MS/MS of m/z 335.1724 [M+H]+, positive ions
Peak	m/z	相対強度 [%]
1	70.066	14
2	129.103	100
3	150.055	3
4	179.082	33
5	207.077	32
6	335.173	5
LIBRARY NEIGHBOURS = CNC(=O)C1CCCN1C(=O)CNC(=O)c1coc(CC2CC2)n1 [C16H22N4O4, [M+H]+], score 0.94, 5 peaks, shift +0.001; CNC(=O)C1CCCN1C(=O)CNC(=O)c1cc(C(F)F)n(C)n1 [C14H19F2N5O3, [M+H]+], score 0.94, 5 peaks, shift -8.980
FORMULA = C16H22N4O4
FRAGMENTS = 207.077 C10H11N2O3+, 179.082 C9H11N2O2+, 129.103 C6H13N2O+, 70.066 C4H8N+
SMILES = CNC(=O)C1CCCN1C(=O)CNC(=O)c1cc(C)nc(OC)c1
INSTRUMENT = Bruker timsTOF Pro 2
COLLISION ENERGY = 20 eV
CCS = 185.7
